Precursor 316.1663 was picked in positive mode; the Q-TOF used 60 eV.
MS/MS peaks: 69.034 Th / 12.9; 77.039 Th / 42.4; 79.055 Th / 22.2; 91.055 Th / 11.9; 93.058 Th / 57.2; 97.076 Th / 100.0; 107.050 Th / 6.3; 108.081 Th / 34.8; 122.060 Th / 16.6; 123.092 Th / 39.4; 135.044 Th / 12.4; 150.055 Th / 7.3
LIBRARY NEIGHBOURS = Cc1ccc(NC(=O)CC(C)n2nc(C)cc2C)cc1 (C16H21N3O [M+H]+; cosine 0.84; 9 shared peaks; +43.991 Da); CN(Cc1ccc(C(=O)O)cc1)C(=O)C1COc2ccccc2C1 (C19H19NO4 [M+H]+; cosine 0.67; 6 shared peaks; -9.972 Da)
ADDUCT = [M+H]+
CANDIDATE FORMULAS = C17H21N3O3 (+2.3 ppm), C16H26ClNO3 (-3.5 ppm), C17H21F4N (-6.3 ppm); 34 CHNOPSFCl formulas within 10 ppm
FORMULA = C17H21N3O3
DIAGNOSTIC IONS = 77.039 = phenyl
SMILES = Cc1cc(C)n(C(C)CC(=O)Nc2ccc(C(=O)O)c(C)c2)n1
NAME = 4-[3-(3,5-dimethyl-1H-pyrazol-1-yl)butanamido]-2-methylbenzoic acid
